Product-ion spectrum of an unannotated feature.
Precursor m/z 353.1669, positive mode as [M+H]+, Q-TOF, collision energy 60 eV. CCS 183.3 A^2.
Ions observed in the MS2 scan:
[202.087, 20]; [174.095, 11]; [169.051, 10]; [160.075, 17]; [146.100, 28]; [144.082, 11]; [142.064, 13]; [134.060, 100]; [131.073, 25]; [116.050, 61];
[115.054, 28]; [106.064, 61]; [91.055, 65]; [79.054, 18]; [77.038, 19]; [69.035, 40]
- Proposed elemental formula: C21H21FN2O2
- Report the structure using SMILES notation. N(C(=O)c1ccccc1N(C)C(=O)C1CC1)C1CC1c1ccc(F)cc1
